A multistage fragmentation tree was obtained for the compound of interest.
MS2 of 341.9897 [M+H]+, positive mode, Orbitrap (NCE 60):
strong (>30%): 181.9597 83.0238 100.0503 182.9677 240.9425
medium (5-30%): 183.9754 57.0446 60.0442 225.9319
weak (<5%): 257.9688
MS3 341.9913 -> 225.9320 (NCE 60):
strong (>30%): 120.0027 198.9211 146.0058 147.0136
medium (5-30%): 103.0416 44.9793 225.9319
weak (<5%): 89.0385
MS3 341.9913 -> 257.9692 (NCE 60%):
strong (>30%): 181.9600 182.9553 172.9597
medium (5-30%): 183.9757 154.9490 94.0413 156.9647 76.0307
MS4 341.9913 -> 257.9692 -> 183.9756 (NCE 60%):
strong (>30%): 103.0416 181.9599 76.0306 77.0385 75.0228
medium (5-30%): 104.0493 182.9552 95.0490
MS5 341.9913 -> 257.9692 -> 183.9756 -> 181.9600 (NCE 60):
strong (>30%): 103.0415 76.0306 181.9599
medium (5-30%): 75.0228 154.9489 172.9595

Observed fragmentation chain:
C12H13BrN3O2S+ -(C4H8N2O2)-> C8H5BrNS+
C12H13BrN3O2S+ -(C4H4O2)-> C8H9BrN3S+ -(CH2N2S)-> C7H7BrN+ -(H2)-> C7H5BrN+
1. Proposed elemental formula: C12H12BrN3O2S
2. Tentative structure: CC(=O)NC1=NN(C(C)=O)C(c2ccc(Br)cc2)S1
